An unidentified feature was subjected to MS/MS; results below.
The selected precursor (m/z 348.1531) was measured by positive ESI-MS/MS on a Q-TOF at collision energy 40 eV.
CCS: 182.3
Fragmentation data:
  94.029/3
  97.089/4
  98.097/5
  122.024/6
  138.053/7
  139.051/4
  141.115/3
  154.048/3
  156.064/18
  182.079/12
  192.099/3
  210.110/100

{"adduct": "[M+H]+", "neutral_mass": "347.1457", "precursor_ion": "C15H21F3N3O3+", "fragments": "210.110 C9H15F3NO+; 182.079 C7H11F3NO+; 156.064 C5H9F3NO+", "formula": "C15H20F3N3O3", "rdbe": "6", "groups": "amide; alcohol; tertiary amine; pyridine; piperidine; trifluoromethyl", "smiles": "O=C(N)c1cc(OC2CCN(CC(C)(O)C(F)(F)F)CC2)ccn1"}
